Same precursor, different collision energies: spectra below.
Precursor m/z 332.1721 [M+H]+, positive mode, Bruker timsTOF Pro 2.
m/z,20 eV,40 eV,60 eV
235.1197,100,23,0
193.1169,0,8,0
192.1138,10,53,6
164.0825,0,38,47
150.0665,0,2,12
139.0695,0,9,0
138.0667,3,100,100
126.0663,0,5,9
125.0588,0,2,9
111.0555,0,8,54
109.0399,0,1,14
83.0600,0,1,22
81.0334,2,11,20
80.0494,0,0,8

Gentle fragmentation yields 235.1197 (C11H15N4O2+) as the main ion, while stronger fragmentation makes 138.0667 (C6H8N3O+) the main ion.
MS2 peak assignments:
235.1197 C11H15N4O2+, 192.1138 C10H14N3O+, 164.0825 C8H10N3O+, 150.0665 C7H8N3O+, 138.0667 C6H8N3O+, 111.0555 C5H7N2O+, 109.0399 C5H5N2O+, 83.0600 C4H7N2+
State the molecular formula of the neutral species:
C16H21N5O3
Translate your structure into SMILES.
Cn1ccnc(N2CCC(NC(=O)NCc3ccoc3)CC2)c1=O
